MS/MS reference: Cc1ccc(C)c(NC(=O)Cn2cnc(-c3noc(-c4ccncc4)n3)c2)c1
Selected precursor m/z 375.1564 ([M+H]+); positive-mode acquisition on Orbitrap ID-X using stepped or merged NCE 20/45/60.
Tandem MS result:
(107.085 0.093) C8H11+, (113.035 0.105), (121.040 1.000), (134.096 0.493) C9H12N+, (147.068 0.117) C9H9NO+,
(162.091 0.167) C10H12NO+, (274.119 0.318), (375.156 0.756) C20H19N6O2+
